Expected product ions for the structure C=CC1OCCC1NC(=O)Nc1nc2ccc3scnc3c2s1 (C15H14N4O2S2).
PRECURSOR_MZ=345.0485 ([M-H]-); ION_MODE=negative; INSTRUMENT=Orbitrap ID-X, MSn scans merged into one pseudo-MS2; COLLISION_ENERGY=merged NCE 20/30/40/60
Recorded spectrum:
strong (>30%): 205.9849. medium (5-30%): 173.0052; 178.9742. weak (<5%): 81.9757; 145.9944; 345.0481.
